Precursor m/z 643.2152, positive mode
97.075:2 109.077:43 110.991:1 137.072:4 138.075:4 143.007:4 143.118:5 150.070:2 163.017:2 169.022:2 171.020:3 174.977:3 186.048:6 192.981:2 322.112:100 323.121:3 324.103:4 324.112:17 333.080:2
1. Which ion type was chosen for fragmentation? [2M+H]+
2. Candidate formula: C16H17ClFN3O
3. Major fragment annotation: 322.112 C16H18ClFN3O+, 186.048 C9H10ClFN+, 109.077 C6H9N2+
4. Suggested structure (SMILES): Cc1n[nH]c(C)c1CC(=O)NC1CC1c1ccc(Cl)c(F)c1
5. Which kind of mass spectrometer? Bruker timsTOF Pro 2
6. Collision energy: 60 eV
7. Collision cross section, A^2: 253.9
